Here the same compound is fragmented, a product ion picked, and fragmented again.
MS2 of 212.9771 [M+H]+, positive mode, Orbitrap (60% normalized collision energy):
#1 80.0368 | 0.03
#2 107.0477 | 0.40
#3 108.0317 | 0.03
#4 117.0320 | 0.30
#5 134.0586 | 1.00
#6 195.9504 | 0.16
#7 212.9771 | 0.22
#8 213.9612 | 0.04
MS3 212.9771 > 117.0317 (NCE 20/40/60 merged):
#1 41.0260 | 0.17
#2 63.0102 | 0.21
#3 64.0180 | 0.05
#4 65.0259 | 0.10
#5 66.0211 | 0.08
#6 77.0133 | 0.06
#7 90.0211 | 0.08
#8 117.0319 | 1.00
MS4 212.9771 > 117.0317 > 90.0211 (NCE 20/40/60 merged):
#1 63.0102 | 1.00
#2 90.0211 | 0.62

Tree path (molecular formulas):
C6H6BrN4+ -(BrH3N)-> C6H3N3+ -(CHN)-> C5H2N2+
Identify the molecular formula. C6H5BrN4. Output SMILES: Nc1[nH]cnc2ncc(Br)c1-2.
